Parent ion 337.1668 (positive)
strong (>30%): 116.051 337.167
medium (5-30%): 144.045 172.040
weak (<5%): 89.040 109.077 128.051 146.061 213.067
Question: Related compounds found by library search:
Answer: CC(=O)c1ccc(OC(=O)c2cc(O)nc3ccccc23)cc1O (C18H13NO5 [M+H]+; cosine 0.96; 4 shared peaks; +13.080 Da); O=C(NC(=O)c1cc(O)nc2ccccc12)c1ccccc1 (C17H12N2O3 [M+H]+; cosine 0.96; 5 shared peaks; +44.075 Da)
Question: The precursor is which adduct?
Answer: [M+H]+
Question: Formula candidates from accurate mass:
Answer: C12H25F4N2O2P (+1.6 ppm), C19H20N4O2 (+2.7 ppm), C11H21F5N4O2 (+3.1 ppm), C15H25FO7 (+3.2 ppm), C16H21F5N2 (-8.8 ppm); 43 CHNOPSFCl formulas within 10 ppm
Question: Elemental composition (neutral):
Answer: C19H20N4O2
Question: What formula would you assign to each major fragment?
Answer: 172.040 C10H6NO2+, 144.045 C9H6NO+, 116.051 C8H6N+
Question: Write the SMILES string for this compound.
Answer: n1(C)nccc1C1CCN(C(=O)c2cc(O)nc3ccccc23)CC1
Question: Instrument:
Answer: Bruker timsTOF Pro 2
Question: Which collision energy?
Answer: 20/40/60 eV combined
Question: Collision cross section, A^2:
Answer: 175.3
